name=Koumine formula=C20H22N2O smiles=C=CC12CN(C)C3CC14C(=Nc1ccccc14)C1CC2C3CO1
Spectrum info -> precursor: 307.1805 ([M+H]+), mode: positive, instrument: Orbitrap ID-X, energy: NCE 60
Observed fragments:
307.1826 [896] "C20H23N2O+"; 238.1227 [488] "C16H16NO+"; 231.1055 [317] "C17H13N+"; 220.1128 [556] "C16H14N+"; 218.0973 [349] "C16H12N+";
217.0886 [512] "C16H11N+"; 205.0887 [366] "C15H11N+"; 204.0807 [426] "C15H10N+"; 197.0833 [538] "C13H11NO+"; 181.0887 [513] "C13H11N+";
180.0812 [651] "C13H10N+"; 168.0812 [353] "C12H10N+"; 167.0734 [542] "C12H9N+"; 130.0652 [384]; 70.0649 [999];
44.0493 [776] "C2H6N+"
